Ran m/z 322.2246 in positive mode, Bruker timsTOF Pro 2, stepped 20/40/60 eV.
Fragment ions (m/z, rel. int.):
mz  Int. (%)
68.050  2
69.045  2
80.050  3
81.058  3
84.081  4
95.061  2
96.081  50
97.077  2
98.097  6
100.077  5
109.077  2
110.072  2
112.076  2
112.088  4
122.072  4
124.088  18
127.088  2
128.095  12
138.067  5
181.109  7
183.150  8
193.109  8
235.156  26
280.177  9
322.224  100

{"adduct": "[M+H]+", "diagnostic_ions": "100.077 = methylene-morpholinium", "formula": "C16H27N5O2", "smiles": "Cc1n[nH]c(C)c1NC(=O)CN1CC(C)C(N2CCOCC2)C1"}
